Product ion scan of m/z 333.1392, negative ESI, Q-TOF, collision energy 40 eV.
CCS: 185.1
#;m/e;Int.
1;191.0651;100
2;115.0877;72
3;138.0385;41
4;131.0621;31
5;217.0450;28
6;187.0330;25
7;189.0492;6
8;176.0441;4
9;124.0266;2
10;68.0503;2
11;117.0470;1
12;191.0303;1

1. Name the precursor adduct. [M-H]-
2. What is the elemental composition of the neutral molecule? C16H22N4O2S
3. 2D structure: Cc1cc(C)c(C#N)c(SC(C)C(=O)NC(=O)NCC(C)C)n1
4. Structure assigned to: 1-{2-[(3-cyano-4,6-dimethylpyridin-2-yl)sulfanyl]propanoyl}-3-(2-methylpropyl)urea
